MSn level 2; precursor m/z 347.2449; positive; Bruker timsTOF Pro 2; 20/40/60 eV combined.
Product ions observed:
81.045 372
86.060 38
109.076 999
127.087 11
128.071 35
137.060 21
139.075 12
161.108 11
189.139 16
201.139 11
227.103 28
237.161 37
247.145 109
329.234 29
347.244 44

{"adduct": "[M+H]+", "formula": "C19H30N4O2", "smiles": "C=C(C)C1OCCC1C(=O)N1CCCN(Cc2cnn(CC)c2)CC1", "name": "1-[(1-ethyl-1H-pyrazol-4-yl)methyl]-4-[(2S,3R)-2-(prop-1-en-2-yl)oxolane-3-carbonyl]-1,4-diazepane"}
